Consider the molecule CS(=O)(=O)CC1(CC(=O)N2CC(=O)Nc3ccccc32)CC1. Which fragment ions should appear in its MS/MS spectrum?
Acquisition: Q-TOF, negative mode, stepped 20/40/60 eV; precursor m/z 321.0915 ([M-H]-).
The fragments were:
321.091; 100% "C15H17N2O4S-"
147.056; 85% "C8H7N2O-"
173.028; 57% "C7H9O3S-"
117.045; 56% "C7H5N2-"
145.040; 45% "C8H5N2O-"
78.985; 10% "CH3O2S-"
129.046; 9% "C8H5N2-"
119.061; 4% "C7H7N2-"
Ion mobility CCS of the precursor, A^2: 179.0
